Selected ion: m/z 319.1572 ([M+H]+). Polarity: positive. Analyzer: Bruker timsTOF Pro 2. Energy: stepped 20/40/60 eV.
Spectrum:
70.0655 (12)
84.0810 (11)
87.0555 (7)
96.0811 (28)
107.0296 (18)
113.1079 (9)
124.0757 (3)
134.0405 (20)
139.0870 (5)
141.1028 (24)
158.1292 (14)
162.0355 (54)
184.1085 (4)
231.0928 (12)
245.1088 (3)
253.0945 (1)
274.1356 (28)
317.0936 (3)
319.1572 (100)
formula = C16H19FN4O2
smiles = NC(=O)CN1CCC(NC(=O)c2cc3c(F)cccc3[nH]2)CC1
